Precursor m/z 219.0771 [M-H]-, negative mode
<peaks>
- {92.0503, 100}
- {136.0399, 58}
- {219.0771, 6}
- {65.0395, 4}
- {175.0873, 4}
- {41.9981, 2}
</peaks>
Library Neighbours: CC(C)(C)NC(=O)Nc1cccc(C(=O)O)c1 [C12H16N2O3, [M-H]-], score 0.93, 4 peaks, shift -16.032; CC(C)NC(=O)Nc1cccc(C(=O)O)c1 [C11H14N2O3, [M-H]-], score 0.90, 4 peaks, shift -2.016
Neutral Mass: 220.0848
Formula: C11H12N2O3
Fragments: 175.0873 C10H11N2O-; 136.0399 C7H6NO2-; 92.0503 C6H6N-
Rdbe: 7
Smiles: O=C(Nc1cccc(C(=O)O)c1)NC1CC1
Instrument: Orbitrap ID-X, MSn scans merged into one pseudo-MS2
Collision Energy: merged NCE 15/20/40/60
